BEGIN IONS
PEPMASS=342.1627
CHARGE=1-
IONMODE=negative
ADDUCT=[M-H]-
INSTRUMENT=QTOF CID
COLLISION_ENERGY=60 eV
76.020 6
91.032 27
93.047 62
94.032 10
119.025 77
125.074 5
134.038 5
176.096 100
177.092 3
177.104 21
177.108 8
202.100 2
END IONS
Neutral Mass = 343.1696
Candidate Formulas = C11H24ClF2N7O (+0.2 ppm), C19H22FN3O2 (+1.1 ppm), C14H20F3N7 (-9.5 ppm); 41 CHNOPSFCl formulas within 10 ppm
Formula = C19H22FN3O2
Fragments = 177.104 C10H13N2O-, 176.096 C10H12N2O-, 119.025 C6H3N2O-
Rdbe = 10
Smiles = CC(NC(=O)c1ccc(NC(=O)C(C)(C)C)nc1)c1ccc(F)cc1
